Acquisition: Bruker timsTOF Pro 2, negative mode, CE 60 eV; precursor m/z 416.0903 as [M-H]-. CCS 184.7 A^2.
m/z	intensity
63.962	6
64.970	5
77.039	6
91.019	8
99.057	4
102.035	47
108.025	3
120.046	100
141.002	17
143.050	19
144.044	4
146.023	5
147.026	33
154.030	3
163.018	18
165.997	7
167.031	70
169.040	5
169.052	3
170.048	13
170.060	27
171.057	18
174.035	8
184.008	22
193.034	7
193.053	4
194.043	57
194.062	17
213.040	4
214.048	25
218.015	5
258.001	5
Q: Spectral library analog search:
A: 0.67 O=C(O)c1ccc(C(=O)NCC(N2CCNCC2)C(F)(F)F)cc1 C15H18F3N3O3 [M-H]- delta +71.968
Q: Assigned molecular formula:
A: C17H18F3N3O4S
Q: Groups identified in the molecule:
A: amide, lactam, sulfonamide, benzene ring, piperazine, trifluoromethyl, alkyne
Q: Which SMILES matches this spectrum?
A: C#CCC(CC(F)(F)F)NC(=O)c1cccc(S(=O)(=O)N2CCNC(=O)C2)c1
Q: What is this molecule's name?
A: 3-[(3-oxopiperazin-1-yl)sulfonyl]-N-(1,1,1-trifluorohex-5-yn-3-yl)benzamide
